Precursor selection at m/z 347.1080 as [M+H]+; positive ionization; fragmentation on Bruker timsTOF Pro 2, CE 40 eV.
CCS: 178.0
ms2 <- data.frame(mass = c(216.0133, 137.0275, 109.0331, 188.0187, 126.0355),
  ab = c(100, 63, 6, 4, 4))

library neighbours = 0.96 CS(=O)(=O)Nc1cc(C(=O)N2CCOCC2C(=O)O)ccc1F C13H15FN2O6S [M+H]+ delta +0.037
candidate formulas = C14H16F6O3 (+1.0 ppm), C14H19FN2O5S (+2.5 ppm), C11H21Cl2FN4O3 (+9.4 ppm), C10H21ClFN4O4P (+9.9 ppm); 95 CHNOPSFCl formulas within 10 ppm
formula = C14H19FN2O5S
fragments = 216.0133 C8H7FNO3S+; 188.0187 C7H7FNO2S+
smiles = CCOC(=O)CN(CC)C(=O)c1ccc(F)c(NS(C)(=O)=O)c1
